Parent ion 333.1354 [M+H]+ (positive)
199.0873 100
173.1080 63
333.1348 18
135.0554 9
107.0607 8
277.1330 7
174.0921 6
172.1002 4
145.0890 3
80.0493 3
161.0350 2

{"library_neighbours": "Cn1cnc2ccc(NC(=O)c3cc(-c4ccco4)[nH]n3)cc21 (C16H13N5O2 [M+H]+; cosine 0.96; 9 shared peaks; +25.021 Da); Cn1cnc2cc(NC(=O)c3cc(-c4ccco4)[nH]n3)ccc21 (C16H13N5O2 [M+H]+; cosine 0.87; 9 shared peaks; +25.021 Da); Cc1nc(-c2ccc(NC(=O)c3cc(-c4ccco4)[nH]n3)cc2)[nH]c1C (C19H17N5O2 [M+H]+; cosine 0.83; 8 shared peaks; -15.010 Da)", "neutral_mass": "332.1273", "formula": "C19H16N4O2", "groups": "amide, benzene ring, pyridine, furan, pyrazole", "smiles": "Cc1cc(C)c2cc(NC(=O)c3cc(-c4ccco4)[nH]n3)ccc2n1", "name": "N-(2,4-dimethylquinolin-6-yl)-5-(furan-2-yl)-1H-pyrazole-3-carboxamide", "instrument": "Bruker timsTOF Pro 2", "collision_energy": "40 eV", "ccs": "183.9"}
